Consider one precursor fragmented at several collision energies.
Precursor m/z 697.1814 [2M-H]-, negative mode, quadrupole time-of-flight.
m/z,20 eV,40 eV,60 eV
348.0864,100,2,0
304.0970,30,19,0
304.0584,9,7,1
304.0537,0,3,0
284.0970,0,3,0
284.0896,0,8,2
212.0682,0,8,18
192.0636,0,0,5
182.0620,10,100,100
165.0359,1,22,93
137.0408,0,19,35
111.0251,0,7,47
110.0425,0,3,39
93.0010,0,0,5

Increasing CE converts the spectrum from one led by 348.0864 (C15H14F4NO4-) to one led by 182.0620 (C9H9FNO2-).
Question: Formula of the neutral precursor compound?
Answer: C15H15F4NO4
Question: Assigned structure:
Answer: CC(Oc1cccc(F)c1)C(=O)N1CCC(C(=O)O)(C(F)(F)F)C1
